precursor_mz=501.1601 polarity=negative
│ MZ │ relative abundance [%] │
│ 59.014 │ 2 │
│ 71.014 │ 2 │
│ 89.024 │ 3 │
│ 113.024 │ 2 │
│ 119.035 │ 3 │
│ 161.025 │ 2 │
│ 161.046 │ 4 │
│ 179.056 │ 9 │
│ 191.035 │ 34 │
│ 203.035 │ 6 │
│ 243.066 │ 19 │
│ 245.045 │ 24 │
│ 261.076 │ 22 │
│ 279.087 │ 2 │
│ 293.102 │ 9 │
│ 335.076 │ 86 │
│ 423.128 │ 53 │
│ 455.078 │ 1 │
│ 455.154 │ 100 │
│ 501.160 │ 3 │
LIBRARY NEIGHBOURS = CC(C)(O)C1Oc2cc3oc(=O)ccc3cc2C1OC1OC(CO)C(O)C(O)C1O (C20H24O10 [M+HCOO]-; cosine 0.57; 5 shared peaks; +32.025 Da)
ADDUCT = [M+HCOO]-
CANDIDATE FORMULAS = C21H27F2N2O5P (-1.5 ppm), C21H28O11 (-2.8 ppm), C24H31Cl2FO3 (-3.4 ppm), C18H23ClF2N8O2 (+4.0 ppm); 132 CHNOPSFCl formulas within 5 ppm
FORMULA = C21H28O11
NEUTRAL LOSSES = CH2O2 (formic acid from the adduct) to 455.154
RDBE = 8
GROUPS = alcohol, methoxy, glycoside, benzene ring
SMILES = COc1cc2oc(=O)ccc2cc1C(OC1OC(CO)C(O)C(O)C1O)C(O)C(C)(C)O
INSTRUMENT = Orbitrap ID-X
COLLISION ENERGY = NCE 15%
